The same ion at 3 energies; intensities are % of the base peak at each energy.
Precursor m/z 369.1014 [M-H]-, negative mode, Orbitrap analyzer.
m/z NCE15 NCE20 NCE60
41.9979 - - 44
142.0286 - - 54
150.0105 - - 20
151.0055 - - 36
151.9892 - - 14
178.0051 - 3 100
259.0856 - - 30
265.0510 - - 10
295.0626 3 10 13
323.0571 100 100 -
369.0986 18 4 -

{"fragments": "41.9979 CNO-", "formula": "C20H19ClN2O3", "smiles": "CCOC(=O)c1c(NCc2ccc(C)cc2)c2ccc(Cl)cc2[nH]c1=O", "name": "ETHYL 7-CHLORO-4-{[(4-METHYLPHENYL)METHYL]AMINO}-2-OXO-1,2-DIHYDROQUINOLINE-3-CARBOXYLATE"}
